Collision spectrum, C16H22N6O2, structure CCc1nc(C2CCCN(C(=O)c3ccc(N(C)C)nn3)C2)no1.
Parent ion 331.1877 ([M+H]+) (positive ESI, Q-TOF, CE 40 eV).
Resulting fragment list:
ion 79.0421: 6 C5H5N+; ion 81.0451: 4 C4H5N2+; ion 93.0460: 13 C5H5N2+; ion 94.0655: 28 C6H8N+; ion 95.0618: 11 C5H7N2+; ion 122.0605: 38 C7H8NO+; ion 122.0721: 8 C6H8N3+; ion 150.0668: 100 C7H8N3O+.
Collision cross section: 178.9
